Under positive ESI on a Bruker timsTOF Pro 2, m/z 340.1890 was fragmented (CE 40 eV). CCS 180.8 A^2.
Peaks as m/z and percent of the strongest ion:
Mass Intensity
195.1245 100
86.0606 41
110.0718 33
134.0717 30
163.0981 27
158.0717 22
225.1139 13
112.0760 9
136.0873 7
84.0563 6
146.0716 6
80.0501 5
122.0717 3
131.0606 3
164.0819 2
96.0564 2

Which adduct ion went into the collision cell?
[M+H]+
From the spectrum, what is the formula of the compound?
C17H21N7O
Which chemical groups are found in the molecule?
methoxy, tertiary amine, benzene ring, pyrrolidine
Annotation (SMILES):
c1(CN2CC(OC)CC2c2nc(C)n[nH]2)ncnn1-c1ccccc1
